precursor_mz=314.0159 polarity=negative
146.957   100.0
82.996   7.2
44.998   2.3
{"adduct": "[M+HCOO]-", "neutral_mass": "269.0180", "formula": "C11H11NO3S2", "smiles": "N(C)(c1ccc(O)cc1)S(=O)(=O)c1cccs1", "instrument": "Orbitrap ID-X", "collision_energy": "20% (normalized)"}
